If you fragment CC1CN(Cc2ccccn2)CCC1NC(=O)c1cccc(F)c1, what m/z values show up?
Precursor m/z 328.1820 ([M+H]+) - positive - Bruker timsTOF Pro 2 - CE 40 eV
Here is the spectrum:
mz,intensity,formula
189.1397,999,
121.0773,956,
123.0254,663,C7H4FO+
206.0988,508,C12H13FNO+
97.0899,455,C6H11N+
92.0508,291,
96.0823,225,C6H10N+
82.0667,222,C5H8N+
93.0584,151,
187.1237,149,
110.0980,129,C7H12N+
94.0662,122,
328.1823,116,C19H23FN3O+
158.0975,114,
220.1144,95,C13H15FNO+
160.1131,85,
95.0304,60,C6H4F+
172.1125,60,C12H14N+
CCS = 181.2
